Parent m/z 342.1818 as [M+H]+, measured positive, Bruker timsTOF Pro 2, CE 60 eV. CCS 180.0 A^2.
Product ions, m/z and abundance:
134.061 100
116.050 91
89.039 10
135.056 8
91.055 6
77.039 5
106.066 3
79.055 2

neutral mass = 341.1739
fragments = 134.061 C8H8NO+, 116.050 C8H6N+, 89.039 C7H5+
formula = C19H23N3O3
rdbe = 10
groups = ester, amide, benzene ring, pyrazole
smiles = CC(C)(C)n1nc(C(=O)OCc2ccccc2C(N)=O)cc1C1CC1
name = (2-carbamoylphenyl)methyl 1-tert-butyl-5-cyclopropyl-1H-pyrazole-3-carboxylate
